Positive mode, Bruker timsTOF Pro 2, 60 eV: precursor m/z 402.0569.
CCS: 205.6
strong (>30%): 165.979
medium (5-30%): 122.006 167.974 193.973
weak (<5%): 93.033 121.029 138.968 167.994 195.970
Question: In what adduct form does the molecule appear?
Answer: [M+H]+
Question: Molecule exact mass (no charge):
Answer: 401.0504
Question: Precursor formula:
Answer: C18H16N3O4S2+
Question: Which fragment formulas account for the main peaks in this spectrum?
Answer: 193.973 C8H4NOS2+, 165.979 C7H4NS2+
Question: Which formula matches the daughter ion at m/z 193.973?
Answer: C8H4NOS2+
Question: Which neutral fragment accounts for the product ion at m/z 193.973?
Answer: C10H12N2O3
Question: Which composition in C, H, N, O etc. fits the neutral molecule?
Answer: C18H15N3O4S2
Question: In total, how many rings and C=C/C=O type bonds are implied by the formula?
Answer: 13
Question: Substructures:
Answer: carboxylic acid, amide, benzene ring, thiophene, thiazole
Question: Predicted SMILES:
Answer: O=C(O)CCNC(=O)c1ccc(NC(=O)c2cnc(-c3ccsc3)s2)cc1
